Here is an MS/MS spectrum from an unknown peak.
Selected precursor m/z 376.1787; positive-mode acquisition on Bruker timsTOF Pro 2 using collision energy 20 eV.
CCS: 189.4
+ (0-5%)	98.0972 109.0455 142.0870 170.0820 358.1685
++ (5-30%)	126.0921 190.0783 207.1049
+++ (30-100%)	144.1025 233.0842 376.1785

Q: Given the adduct [M+H]+, what is the neutral mass? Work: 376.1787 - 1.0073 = 375.1714 Da.
formula_candidates=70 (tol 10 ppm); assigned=C18H22FN5O3; error=+2.0 ppm; rdbe=10
Interpreting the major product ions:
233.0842 C11H10FN4O+, loss of C7H13NO2
207.1049 C10H12FN4+, loss of C8H11NO3
190.0783 C10H9FN3+, loss of C8H14N2O3
144.1025 C7H14NO2+, loss of C11H9FN4O
126.0921 C7H12NO+, loss of C11H11FN4O2
The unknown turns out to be 1-[({1-[(3-fluorophenyl)methyl]-1H-1,2,4-triazol-3-yl}methyl)carbamoyl]-5-methylpiperidine-3-carboxylic acid; its formula is C18H22FN5O3 and its SMILES is CC1CC(C(=O)O)CN(C(=O)NCc2ncn(Cc3cccc(F)c3)n2)C1.
